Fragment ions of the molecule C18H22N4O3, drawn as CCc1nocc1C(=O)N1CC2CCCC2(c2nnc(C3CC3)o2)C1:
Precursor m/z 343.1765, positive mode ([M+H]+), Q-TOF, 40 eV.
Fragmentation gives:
high:
220.145 [C12H18N3O+]; 124.040 [C6H6NO2+]; 96.008 [C4H2NO2+]
mid:
218.130 [C12H16N3O+]; 191.118 [C11H15N2O+]; 177.103 [C10H13N2O+]; 126.055 [C6H8NO2+]; 110.096 [C7H12N+]; 108.081 [C7H10N+]; 68.013 [C3H2NO+]
low:
246.125 [C13H16N3O2+]; 203.119 [C12H15N2O+]; 189.102 [C11H13N2O+]; 178.100 [C9H12N3O+]; 152.119 [C8H14N3+]; 135.092 [C8H11N2+]; 111.057 [C5H7N2O+]; 109.029 [C6H5O2+]; 96.044 [C5H6NO+]; 93.070 [C7H9+]
CCS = 181.9
